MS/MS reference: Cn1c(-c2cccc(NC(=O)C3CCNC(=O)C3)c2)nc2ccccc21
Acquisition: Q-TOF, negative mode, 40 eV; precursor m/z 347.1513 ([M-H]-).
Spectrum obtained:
Dominant, above 30% of base peak at m/z 222.1037 [C14H12N3-].
Intermediate, 5-30% at m/z 124.0409 [C6H6NO2-], 207.0800, 220.0879 [C14H10N3-], 303.1006 [C18H13N3O2-], 347.1519 [C20H19N4O2-].
Minor, below 5% at m/z 319.1562 [C19H19N4O-].
